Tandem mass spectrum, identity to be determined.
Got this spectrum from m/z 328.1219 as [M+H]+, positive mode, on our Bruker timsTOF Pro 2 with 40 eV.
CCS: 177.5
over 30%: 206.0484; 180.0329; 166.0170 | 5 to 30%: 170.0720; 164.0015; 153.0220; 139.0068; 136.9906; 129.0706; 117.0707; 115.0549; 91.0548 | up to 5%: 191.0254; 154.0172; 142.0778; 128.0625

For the [M+H]+ case the neutral comes to 328.1219 - 1.0073 = 327.1146 Da.
Formula: C18H18ClN3O, +2.4 ppm, RDBE 11 (one of 49 candidates at 10 ppm).
Explained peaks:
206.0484 C10H9ClN3+, loss of C8H10O
180.0329 C8H7ClN3+, loss of C10H12O
166.0170 C7H5ClN3+, loss of C11H14O
164.0015 C7H3ClN3+, loss of C11H16O
129.0706 C10H9+, loss of C8H10ClN3O
117.0707 C9H9+, loss of C9H10ClN3O
91.0548 C7H7+, loss of C11H12ClN3O; benzyl/tropylium
Annotation: c1(C#N)cnc(N2CCC(c3ccccc3)C(CO)C2)c(Cl)c1, C18H18ClN3O
